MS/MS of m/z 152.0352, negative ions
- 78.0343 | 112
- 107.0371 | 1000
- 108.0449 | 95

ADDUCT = [M-H]-
NEUTRAL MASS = 153.0426
FORMULA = C7H7NO3
GROUPS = carboxylic acid; phenol; aniline nitrogen; benzene ring
NAME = 5-Aminosalicylic acid
SMILES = Nc1ccc(O)c(C(=O)O)c1
INSTRUMENT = Orbitrap ID-X
COLLISION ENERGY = NCE 60%
